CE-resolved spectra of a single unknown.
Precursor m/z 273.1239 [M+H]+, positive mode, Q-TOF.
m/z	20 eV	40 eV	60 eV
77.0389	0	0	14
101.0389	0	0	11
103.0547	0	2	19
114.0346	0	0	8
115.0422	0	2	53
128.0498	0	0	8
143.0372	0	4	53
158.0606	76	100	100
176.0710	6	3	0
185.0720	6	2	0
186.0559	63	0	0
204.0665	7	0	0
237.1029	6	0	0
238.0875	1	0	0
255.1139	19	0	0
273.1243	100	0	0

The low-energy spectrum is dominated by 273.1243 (C15H17N2O3+), the high-energy spectrum by 158.0606 (C10H8NO+).
Fragments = 255.1139 C15H15N2O2+; 186.0559 C11H8NO2+; 158.0606 C10H8NO+; 143.0372 C9H5NO+; 115.0422 C8H5N+; 77.0389 C6H5+
Formula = C15H16N2O3
Smiles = COc1ccc2nc(C(=O)NC3CC(O)C3)ccc2c1
Name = 6-methoxy-N-[(1s,3s)-3-hydroxycyclobutyl]quinoline-2-carboxamide
